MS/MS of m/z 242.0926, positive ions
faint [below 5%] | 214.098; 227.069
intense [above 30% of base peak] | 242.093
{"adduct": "[M+H]+", "candidate_formulas": "C13H11N3O2 (+0.8 ppm), C8H14F3N3S (-3.0 ppm), C7H17Cl2N5 (-3.2 ppm), C10H12FN3O3 (-3.9 ppm); 7 CHNOPSFCl formulas within 5 ppm", "formula": "C13H11N3O2", "fragments": "227.069 C12H9N3O2+", "class": "Indoles and derivatives / Indolines", "groups": "lactam, methoxy, benzene ring, imidazole", "smiles": "c1cc2c(cc1OC)C(=Cc1cnc[nH]1)C(=O)N2", "instrument": "Orbitrap ID-X", "collision_energy": "20% (normalized)"}
